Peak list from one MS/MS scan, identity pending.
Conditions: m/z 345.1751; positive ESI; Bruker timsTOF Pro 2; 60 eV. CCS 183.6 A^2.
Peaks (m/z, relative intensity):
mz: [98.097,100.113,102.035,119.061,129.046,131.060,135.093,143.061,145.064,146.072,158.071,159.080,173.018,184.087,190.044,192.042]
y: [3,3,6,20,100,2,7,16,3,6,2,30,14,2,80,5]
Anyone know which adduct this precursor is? [M+H]+. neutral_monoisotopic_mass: 344.1671. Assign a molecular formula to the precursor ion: C18H25N4OS+. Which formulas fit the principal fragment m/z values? 190.044 C9H8N3S+, 143.061 C9H7N2+, 129.046 C8H5N2+. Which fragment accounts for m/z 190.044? C9H8N3S+. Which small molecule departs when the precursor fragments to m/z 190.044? C9H17NO. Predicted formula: C18H24N4OS. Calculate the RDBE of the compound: 9. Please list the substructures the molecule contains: amide, thioether, benzene ring, piperidine, pyrimidine. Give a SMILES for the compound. O=C(C(C)SCc1nc(N)c2ccccc2n1)N1CCC(C)CC1.
